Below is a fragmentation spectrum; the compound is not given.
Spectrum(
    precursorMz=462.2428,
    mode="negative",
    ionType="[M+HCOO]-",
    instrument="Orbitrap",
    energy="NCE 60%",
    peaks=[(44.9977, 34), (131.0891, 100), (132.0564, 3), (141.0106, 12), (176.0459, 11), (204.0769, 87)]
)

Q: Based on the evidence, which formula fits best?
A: C22H35N3O3Si
Q: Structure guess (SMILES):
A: C1CC(n2c(N)nc3cc(C(=O)OCC)ccc32)CCC1O[Si](C)(C)C(C)(C)C
